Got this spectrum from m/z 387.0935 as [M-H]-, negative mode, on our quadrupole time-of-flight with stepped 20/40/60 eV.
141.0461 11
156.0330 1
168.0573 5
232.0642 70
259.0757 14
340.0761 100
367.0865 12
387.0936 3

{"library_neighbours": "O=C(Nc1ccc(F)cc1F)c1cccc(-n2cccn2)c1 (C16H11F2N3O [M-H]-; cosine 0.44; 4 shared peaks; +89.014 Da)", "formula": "C18H17FN4O3S", "fragments": "367.0865 C18H15N4O3S-; 340.0761 C17H14N3O3S-; 168.0573 C10H6N3-; 141.0461 C9H5N2-", "neutral_losses": "FH (hydrogen fluoride) to 367.0865", "smiles": "CN(C)S(=O)(=O)c1ccc(F)c(NC(=O)c2cnn(-c3ccccc3)c2)c1"}
